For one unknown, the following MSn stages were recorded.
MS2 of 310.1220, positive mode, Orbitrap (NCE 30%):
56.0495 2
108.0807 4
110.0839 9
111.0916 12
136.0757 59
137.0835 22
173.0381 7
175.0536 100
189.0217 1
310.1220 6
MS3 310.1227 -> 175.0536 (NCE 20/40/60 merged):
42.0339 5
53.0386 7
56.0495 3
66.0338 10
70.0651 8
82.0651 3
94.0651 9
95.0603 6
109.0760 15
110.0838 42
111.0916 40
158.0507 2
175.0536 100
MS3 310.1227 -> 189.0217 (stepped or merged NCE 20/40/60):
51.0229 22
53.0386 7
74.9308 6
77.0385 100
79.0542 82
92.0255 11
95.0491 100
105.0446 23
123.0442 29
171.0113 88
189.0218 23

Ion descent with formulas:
C14H20N3O3S+ -(C8H9NO)-> C6H11N2O2S+
{"adduct": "[M+H]+", "formula": "C14H19N3O3S", "smiles": "CCc1ccc(O)c(NS(=O)(=O)c2c(C)nn(C)c2C)c1"}
